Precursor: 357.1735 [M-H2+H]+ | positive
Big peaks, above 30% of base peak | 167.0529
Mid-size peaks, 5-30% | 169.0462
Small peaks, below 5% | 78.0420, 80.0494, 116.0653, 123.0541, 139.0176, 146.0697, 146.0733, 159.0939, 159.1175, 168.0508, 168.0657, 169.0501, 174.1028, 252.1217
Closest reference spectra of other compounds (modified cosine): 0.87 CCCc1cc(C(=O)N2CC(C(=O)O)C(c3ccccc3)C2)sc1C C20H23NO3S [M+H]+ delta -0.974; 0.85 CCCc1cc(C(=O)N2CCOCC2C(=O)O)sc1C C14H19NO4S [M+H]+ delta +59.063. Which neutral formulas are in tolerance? C19H26N4OS (-2.4 ppm), C10H27ClN8O4 (-7.0 ppm), C14H23F5N4O (+7.5 ppm), C15H32Cl2N2O3 (+8.0 ppm), C14H26N6O3S (+8.8 ppm); 58 CHNOPSFCl formulas within 10 ppm. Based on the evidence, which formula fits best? C19H26N4OS. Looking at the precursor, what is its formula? C19H25N4OS+. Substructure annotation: amide, piperidine, thiophene. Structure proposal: C(=O)(NC1CCCN(c2ccc(C)nn2)C1)c1cc(CCC)c(C)s1. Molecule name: 5-methyl-N-[1-(6-methylpyridazin-3-yl)piperidin-3-yl]-4-propylthiophene-2-carboxamide. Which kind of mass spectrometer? Bruker timsTOF Pro 2. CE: 40 eV. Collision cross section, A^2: 187.2.
